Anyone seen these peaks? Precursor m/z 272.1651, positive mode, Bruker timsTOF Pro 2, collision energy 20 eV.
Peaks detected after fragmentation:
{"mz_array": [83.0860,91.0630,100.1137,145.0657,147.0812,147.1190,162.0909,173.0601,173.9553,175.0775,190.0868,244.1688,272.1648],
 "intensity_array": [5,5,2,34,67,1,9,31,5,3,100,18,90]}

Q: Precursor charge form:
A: [M+H-NH3]+
Q: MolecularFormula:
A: C17H24N2O2
Q: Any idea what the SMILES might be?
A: COc1cccc2c1CCC2(N)C(=O)NC1CCCCC1
